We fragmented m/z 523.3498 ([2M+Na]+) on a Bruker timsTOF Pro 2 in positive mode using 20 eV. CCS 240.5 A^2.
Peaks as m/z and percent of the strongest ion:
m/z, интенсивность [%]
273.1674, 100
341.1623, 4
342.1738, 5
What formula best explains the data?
C13H22N4O
Determine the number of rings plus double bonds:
5
